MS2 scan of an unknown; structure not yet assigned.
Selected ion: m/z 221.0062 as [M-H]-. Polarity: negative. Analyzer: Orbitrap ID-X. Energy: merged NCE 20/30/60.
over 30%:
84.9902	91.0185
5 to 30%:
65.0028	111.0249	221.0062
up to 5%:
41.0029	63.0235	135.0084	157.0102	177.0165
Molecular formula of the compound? C8H5F3O4. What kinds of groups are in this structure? carboxylic acid; phenol; benzene ring; trifluoromethyl. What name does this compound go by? 3-hydroxy-2-(trifluoromethoxy)benzoic acid. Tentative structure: O=C(O)c1cccc(O)c1OC(F)(F)F.
